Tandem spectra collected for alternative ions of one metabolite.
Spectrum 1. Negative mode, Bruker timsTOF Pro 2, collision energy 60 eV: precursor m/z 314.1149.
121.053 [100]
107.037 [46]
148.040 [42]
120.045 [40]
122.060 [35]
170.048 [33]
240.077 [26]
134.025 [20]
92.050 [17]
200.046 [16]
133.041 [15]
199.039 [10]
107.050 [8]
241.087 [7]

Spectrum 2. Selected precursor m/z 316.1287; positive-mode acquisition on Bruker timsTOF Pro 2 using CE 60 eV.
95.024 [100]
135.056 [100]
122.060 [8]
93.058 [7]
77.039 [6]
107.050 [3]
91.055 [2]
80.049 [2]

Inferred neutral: 315.1222 from 314.1149 as [M-H]-, 315.1214 from 316.1287 as [M+H]+
{"formula": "C16H17N3O4", "fragments": "from the [M+H]+ precursor, 135.056 C7H7N2O+, 122.060 C7H8NO+, 95.024 C4H3N2O+, 93.058 C6H7N+, 77.039 C6H5+", "smiles": "Cc1cc(OCC(=O)O)ccc1NC(=O)c1cnn(C2CC2)c1"}
